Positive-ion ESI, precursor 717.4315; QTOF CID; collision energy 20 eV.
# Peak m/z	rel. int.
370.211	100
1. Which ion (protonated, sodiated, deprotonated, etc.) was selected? [2M+Na]+
2. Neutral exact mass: 347.2209
3. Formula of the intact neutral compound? C19H29N3O3
4. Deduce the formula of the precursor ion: C38H58N6NaO6+
